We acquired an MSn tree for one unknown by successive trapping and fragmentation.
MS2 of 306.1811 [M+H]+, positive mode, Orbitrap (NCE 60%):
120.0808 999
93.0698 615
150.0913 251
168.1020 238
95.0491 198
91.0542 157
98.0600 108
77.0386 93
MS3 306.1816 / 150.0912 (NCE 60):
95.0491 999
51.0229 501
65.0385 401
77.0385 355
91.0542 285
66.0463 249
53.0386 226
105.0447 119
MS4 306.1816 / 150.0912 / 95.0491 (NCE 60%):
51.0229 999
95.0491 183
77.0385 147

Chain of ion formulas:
C16H24N3O3+, minus C7H12N2O2 gives C9H12NO+, minus C3H5N gives C6H7O+
{"formula": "C16H23N3O3", "smiles": "COc1c(C)cnc(CN(C)C(=O)C2CC(=O)N(C)C2)c1C"}
